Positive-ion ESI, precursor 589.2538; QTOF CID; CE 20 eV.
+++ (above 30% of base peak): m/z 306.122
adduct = [2M+Na]+
formula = C16H17N3O2
rdbe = 10
